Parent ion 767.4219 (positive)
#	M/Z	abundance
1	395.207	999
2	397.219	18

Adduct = [2M+Na]+
Formula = C20H28N4O3
Rdbe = 9
Instrument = Bruker timsTOF Pro 2
Collision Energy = 20 eV
Ccs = 272.9
